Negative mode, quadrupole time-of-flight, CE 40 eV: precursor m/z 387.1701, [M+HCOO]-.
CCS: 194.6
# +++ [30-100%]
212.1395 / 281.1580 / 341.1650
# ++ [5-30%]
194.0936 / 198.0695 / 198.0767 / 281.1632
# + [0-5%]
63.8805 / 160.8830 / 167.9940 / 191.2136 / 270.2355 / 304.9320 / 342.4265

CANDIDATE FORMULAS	C13H28FN2O5P (-0.3 ppm), C15H26N4O3S (-1.9 ppm), C12H27FN4O4S (-5.3 ppm); 47 CHNOPSFCl formulas within 10 ppm
FORMULA	C15H26N4O3S
PRECURSOR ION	C16H27N4O5S-
FRAGMENTS	341.1650 C15H25N4O3S-, 281.1632 C13H21N4O3-, 212.1395 C10H18N3O2-, 198.0695 C8H12N3OS-, 194.0936 C9H12N3O2-
SMILES	O=C(NC1CCN(C(=O)N2CCSCC2)CC1)N1CCOCC1
